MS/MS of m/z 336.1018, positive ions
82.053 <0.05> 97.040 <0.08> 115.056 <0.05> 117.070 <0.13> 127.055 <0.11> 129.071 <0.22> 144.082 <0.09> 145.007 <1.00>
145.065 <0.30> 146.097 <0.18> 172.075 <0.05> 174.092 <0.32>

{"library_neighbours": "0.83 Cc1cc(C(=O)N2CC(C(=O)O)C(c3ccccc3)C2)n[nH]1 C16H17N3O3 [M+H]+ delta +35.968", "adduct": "[M+H]+", "formula": "C15H17N3O4S", "precursor_ion": "C15H18N3O4S+", "smiles": "Cc1[nH]ncc1S(=O)(=O)N1CC(C(=O)O)C(c2ccccc2)C1", "name": "rac-(3R,4S)-1-[(5-methyl-1H-pyrazol-4-yl)sulfonyl]-4-phenylpyrrolidine-3-carboxylic acid", "instrument": "Bruker timsTOF Pro 2", "collision_energy": "40 eV", "ccs": "179.9"}
